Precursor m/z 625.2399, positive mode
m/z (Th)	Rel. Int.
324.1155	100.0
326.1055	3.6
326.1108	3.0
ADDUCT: [2M+Na]+
NEUTRAL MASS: 301.1249
FORMULA: C16H19N3OS
INSTRUMENT: Bruker timsTOF Pro 2
COLLISION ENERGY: 20/40/60 eV combined
CCS: 241.7
